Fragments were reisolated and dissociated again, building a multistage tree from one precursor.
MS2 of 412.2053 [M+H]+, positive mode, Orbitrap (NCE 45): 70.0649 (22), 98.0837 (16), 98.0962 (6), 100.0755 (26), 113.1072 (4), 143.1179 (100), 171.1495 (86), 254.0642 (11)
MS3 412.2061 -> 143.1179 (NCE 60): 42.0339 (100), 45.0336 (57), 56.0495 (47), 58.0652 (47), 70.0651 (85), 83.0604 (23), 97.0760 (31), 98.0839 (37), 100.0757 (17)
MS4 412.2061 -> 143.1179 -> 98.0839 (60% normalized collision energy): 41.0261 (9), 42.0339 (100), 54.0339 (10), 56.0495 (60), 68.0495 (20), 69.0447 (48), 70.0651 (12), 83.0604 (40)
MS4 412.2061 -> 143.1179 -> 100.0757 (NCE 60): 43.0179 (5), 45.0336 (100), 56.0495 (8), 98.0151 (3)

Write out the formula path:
C23H30N3O2S+ -(C16H15NOS)-> C7H15N2O+ -(C2H5O)-> C5H10N2+
C23H30N3O2S+ -(C16H15NOS)-> C7H15N2O+ -(C2H5N)-> C5H10NO+
1. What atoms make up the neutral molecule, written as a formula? C23H29N3O2S
2. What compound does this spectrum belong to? Acetophenazine
3. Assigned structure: CC(=O)c1ccc2c(c1)N(CCCN1CCN(CCO)CC1)c1ccccc1S2
